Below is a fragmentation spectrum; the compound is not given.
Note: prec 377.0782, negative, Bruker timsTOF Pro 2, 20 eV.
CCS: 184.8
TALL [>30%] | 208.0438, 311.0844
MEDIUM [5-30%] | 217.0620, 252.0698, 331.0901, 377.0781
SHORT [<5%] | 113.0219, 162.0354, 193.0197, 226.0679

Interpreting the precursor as [M-H]- gives M = 377.0782 + 1.0073, i.e. 378.0855 Da.
166 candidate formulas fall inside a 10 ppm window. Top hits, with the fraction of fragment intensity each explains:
C11H16F2N8OS2 -0.5 ppm, 100%
C11H16FN6O6P +0.5 ppm, 100%
C13H14N8O4S -1.0 ppm, 100%
C18H16F2N2O3S +1.3 ppm, 100%
C17H15FN2O7 -2.3 ppm, 100%
C13H14N8O4S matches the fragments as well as C18H16F2N2O3S; still, the formula is C18H16F2N2O3S (+1.3 ppm, RDBE 11).
Breaking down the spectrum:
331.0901 C17H13F2N2O3-, loss of CH2S
311.0844 C17H12FN2O3-, loss of CH3FS
217.0620 C11H9N2O3-, loss of C7H6F2S
208.0438 C10H10NO2S-, loss of C8H5F2NO
113.0219 C6H3F2-, loss of C12H12N2O3S
Substructure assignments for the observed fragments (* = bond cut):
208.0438 *SCC(*)C(=O)Nc1ccc(OC)cc1
113.0219 *c1cc(F)ccc1F
We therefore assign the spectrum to COc1ccc(NC(=O)C2CSCN2C(=O)c2cc(F)ccc2F)cc1, a compound of formula C18H16F2N2O3S.
